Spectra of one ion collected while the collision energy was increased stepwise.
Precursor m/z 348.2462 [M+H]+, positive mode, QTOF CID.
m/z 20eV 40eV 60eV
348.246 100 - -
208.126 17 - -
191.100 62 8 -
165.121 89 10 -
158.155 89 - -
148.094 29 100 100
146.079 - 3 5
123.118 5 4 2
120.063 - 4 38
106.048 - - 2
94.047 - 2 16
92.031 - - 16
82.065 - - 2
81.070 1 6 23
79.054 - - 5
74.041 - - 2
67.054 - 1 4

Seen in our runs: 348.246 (C17H32F2N3O2+) tops the low-energy scan, 148.094 (C7H12F2N+) tops the high-energy scan.
fragments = 208.126 C8H16F2N3O+; 191.100 C8H13F2N2O+; 165.121 C7H15F2N2+; 158.155 C9H20NO+; 148.094 C7H12F2N+; 120.063 C5H8F2N+; 94.047 C3H6F2N+; 92.031 C3H4F2N+
formula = C17H31F2N3O2
smiles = CC(CO)(NC(=O)NC1CCN(CC(F)F)CC1)C1CCCCC1
